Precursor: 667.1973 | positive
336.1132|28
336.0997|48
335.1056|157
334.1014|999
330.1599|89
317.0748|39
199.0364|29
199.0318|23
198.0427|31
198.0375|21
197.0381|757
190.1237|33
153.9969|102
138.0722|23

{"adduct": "[2M+H]+", "formula": "C16H16FN3O2S", "smiles": "C1NCCN(C(=O)c2ccc(C(N)=O)s2)C1c1cccc(F)c1", "instrument": "Bruker timsTOF Pro 2", "collision_energy": "stepped 20/40/60 eV", "ccs": "248.3"}
